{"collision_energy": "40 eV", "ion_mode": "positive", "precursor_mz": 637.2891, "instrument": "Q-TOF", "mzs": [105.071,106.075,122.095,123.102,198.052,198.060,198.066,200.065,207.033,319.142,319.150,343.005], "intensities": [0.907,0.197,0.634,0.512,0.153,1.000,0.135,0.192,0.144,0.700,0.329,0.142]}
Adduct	[2M+H]+
Formula	C17H22N2O2S
Fragments	198.060 C9H12NO2S+; 122.095 C8H12N+; 105.071 C8H9+
Rdbe	8
Smiles	CNS(=O)(=O)c1cccc(C(C)NCc2cccc(C)c2)c1
Name	N-methyl-3-(1-{[(3-methylphenyl)methyl]amino}ethyl)benzene-1-sulfonamide
